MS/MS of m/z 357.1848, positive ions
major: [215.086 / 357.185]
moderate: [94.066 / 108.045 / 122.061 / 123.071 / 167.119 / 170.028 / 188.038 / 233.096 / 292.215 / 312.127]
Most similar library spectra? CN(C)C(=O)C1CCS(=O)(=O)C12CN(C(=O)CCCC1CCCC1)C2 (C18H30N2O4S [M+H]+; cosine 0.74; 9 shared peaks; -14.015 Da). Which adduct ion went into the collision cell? [M+H]+. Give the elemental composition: C17H28N2O4S. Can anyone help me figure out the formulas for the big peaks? 188.038 C7H10NO3S+, 167.119 C9H15N2O+, 122.061 C7H8NO+. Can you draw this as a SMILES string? CN(C)C(=O)C1CCS(=O)(=O)C12CN(C(=O)CC1CC(C)(C)C1)C2. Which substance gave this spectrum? 2-[2-(3,3-dimethylcyclobutyl)acetyl]-N,N-dimethyl-5,5-dioxo-5lambda6-thia-2-azaspiro[3.4]octane-8-carboxamide. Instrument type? Bruker timsTOF Pro 2. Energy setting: stepped 20/40/60 eV. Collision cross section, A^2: 189.6.
